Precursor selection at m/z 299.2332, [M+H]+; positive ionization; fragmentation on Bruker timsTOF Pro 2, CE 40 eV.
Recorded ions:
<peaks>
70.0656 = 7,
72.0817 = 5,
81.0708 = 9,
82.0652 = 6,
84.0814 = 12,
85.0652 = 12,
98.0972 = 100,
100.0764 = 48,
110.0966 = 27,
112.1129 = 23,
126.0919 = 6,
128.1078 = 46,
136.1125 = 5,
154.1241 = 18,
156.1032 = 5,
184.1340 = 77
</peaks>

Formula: C16H30N2O3
Smiles: CCOC1CC(NCC2(CO)COCC3(CCC3)N2C)C1
